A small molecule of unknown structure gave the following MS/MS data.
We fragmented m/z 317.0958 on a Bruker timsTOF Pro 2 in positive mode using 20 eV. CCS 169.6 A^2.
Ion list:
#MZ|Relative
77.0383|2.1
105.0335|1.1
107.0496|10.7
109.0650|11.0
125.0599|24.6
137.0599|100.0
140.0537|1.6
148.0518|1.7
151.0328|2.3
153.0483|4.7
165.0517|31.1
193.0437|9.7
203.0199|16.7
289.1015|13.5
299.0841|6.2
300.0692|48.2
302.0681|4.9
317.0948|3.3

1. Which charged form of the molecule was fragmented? [M+H]+
2. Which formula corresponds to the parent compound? C16H16N2O3S
3. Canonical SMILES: CCc1cc(C#N)c(NC(=O)COc2cccc(OC)c2)s1
4. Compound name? N-(3-cyano-5-ethylthiophen-2-yl)-2-(3-methoxyphenoxy)acetamide
